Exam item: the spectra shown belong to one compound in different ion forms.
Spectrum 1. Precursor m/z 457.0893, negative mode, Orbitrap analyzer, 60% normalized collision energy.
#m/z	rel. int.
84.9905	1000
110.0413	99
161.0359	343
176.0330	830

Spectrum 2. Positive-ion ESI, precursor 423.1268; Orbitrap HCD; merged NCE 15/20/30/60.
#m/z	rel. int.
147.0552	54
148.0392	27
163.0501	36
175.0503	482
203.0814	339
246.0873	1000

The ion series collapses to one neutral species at 422.1199 from 457.0893 as [M+Cl]-; 422.1195 from 423.1268 as [M+H]+.
Q: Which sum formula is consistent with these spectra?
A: C19H17F3N4O4
Q: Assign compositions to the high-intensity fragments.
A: from the [M+Cl]- precursor, 176.0330 C7H5F3NO-; 161.0359 C8H5N2O2-; 84.9905 CF3O-
Q: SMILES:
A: FC(F)(F)Oc1ccc(NC(=O)NCCCn2nc(-c3ccco3)ccc2=O)cc1
